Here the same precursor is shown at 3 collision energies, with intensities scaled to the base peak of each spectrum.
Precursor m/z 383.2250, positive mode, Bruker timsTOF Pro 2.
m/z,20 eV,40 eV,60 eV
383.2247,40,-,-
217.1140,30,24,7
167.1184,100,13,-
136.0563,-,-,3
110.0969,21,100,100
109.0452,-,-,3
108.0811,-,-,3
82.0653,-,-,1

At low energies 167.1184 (C9H15N2O+) dominates the spectrum; 110.0969 (C7H12N+) does so at high energies.
What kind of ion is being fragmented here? [M+H]+
Deduce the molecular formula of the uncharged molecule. C22H27FN4O
Structure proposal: C1CCC2(C(=O)N3CC(C)(C)C3c3nccn3-c3ccc(F)cc3)CCCN12
